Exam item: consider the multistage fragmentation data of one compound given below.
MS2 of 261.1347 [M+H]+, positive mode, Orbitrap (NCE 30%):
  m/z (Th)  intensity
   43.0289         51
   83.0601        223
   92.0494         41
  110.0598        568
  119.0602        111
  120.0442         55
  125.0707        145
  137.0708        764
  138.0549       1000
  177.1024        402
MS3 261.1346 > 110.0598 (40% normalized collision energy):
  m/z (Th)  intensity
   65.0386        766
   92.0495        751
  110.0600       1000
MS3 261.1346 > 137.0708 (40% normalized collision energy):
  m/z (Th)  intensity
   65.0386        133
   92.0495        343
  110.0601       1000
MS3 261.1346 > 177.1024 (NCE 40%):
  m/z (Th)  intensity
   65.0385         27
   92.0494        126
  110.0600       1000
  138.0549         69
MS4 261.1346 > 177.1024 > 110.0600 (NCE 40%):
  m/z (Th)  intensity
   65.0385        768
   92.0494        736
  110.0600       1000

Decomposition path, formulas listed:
C13H17N4O2+ -(C7H9N3O)-> C6H8NO+
C13H17N4O2+ -(C6H8N2O)-> C7H9N2O+
C13H17N4O2+ -(C3H4N2O)-> C10H13N2O+ -(C4H5N)-> C6H8NO+
Q: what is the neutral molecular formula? C13H16N4O2
Structure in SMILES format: Cc1cccc(C(=O)NC(C)(C)c2noc(C)n2)n1
